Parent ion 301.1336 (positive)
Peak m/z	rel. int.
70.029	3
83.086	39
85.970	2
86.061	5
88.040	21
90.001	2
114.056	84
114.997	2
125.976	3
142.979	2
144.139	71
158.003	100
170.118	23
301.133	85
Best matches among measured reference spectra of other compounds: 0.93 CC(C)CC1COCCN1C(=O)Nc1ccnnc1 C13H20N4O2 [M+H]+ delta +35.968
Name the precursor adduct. [M+H]+
Candidate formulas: C9H21FN4O4S (-1.4 ppm), C12H20N4O3S (+2.4 ppm), C18H21O2P (-5.3 ppm), C9H24N4O3S2 (-8.9 ppm); 37 CHNOPSFCl formulas within 10 ppm
Formula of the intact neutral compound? C12H20N4O3S
Top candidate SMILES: COc1nnc(NC(=O)N2CCOCC2CC(C)C)s1
Identified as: N-(5-methoxy-1,3,4-thiadiazol-2-yl)-3-(2-methylpropyl)morpholine-4-carboxamide
Which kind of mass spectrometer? Bruker timsTOF Pro 2
CE: 20/40/60 eV combined
Collision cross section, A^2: 167.9
